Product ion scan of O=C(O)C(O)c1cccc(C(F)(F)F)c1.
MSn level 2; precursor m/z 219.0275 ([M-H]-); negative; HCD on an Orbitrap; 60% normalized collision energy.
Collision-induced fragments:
{"peaks": [[65.003, 73], [77.039, 127], [87.024, 588], [103.018, 32], [105.034, 315], [107.030, 999], [115.018, 240], [125.040, 89], [127.036, 88], [135.025, 101], [155.031, 82]]}
